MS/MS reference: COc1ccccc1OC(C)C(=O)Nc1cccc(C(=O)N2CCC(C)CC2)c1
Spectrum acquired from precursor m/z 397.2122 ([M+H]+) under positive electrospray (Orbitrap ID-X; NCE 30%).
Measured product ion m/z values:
above 30% of base peak: [219.149 [C13H19N2O+] 298.107 [C17H16NO4+] 397.212 [C23H29N2O4+]]
5-30%: [151.075 [C9H11O2+] 174.055 [C10H8NO2+] 245.165 [C15H21N2O+] 273.160 [C16H21N2O2+] 274.167 [C16H22N2O2+]]
below 5%: [123.043 [C7H7O2+] 126.091 [C7H12NO+]]
